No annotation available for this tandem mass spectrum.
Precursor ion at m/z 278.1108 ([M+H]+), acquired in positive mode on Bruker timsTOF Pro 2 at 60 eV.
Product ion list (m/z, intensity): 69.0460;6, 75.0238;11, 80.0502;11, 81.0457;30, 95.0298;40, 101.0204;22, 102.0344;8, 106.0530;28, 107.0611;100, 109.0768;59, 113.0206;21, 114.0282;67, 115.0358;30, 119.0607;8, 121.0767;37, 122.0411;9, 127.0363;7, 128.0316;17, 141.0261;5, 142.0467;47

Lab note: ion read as [M+H]+, so M = 278.1108 - 1.0073 = 277.1035 Da.
Accurate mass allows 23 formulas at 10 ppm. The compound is C14H13F2N3O (+3.1 ppm, 9 rings plus double bonds).
Interpretation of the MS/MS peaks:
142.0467 C7H6F2N+, loss of C7H8N2O
115.0358 C6H5F2+, loss of C8H9N3O
114.0282 C6H4F2+, loss of C8H10N3O
113.0206 C6H3F2+, loss of C8H11N3O
106.0530 C6H6N2+, loss of C8H8F2NO
Observed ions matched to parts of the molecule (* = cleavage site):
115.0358 *c1ccc(F)c(F)c1
114.0282 *c1ccc(F)c(F)c1
113.0206 *c1ccc(F)c(F)c1
106.0530 *n1ccnc1C1CC1
This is 2-(2-cyclopropyl-1H-imidazol-1-yl)-N-(3,4-difluorophenyl)acetamide (C14H13F2N3O): c1(F)cc(NC(=O)Cn2ccnc2C2CC2)ccc1F
Exact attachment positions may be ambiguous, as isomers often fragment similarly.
